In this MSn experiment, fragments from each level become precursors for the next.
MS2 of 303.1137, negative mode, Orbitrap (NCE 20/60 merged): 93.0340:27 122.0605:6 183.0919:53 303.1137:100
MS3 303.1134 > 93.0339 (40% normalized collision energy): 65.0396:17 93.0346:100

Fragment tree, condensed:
C19H15N2O2- -(C13H10N2O)-> C6H5O-
1. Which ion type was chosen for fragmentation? [M-H]-
2. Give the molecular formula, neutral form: C19H16N2O2
3. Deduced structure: O=C(Nc1ccc(Cc2ccncc2)cc1)c1ccccc1O
